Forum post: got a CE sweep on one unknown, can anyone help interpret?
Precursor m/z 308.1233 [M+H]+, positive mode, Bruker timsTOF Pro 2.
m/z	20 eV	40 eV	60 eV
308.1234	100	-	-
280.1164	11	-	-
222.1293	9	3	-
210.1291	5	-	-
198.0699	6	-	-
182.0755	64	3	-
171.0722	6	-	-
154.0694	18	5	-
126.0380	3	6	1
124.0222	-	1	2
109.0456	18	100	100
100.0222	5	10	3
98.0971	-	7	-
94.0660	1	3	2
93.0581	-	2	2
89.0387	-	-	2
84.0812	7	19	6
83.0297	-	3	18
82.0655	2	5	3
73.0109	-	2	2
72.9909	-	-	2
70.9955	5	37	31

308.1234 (C15H19FN3OS+) rules the low-energy spectrum, and 109.0456 (C7H6F+) rules the high-energy one.
Q: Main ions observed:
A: 109.0456 C7H6F+; 84.0812 C5H10N+
Q: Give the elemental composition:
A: C15H18FN3OS
Q: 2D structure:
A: Fc1ccccc1COC1CCN(Cc2csnn2)CC1
